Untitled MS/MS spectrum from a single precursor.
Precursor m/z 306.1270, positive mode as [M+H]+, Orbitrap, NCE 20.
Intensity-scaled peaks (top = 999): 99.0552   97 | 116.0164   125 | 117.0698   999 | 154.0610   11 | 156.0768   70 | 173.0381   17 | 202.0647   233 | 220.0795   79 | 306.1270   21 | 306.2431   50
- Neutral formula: C15H19N3O2S
- Which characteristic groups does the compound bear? urea; thioether; benzene ring
- Inferred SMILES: O=C1NCCN1C(=O)N1CCSC(c2ccccc2)CC1
